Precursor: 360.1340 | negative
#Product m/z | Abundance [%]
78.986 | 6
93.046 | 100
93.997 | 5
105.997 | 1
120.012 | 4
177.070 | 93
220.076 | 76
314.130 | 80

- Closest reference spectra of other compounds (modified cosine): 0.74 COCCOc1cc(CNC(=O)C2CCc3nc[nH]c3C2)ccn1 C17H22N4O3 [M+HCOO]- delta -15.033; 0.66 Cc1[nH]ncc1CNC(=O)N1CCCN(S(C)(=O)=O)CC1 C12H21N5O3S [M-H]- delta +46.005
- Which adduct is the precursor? [M+HCOO]-
- Which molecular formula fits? C12H21N5O3S
- Which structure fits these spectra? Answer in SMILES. C1CCN(S(C)(=O)=O)CCN1C(=O)NC(C)c1cn[nH]c1
- Name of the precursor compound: 4-methanesulfonyl-N-[1-(1H-pyrazol-4-yl)ethyl]-1,4-diazepane-1-carboxamide
- Which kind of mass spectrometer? Bruker timsTOF Pro 2
- Energy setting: 20/40/60 eV combined
- Collision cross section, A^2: 177.8
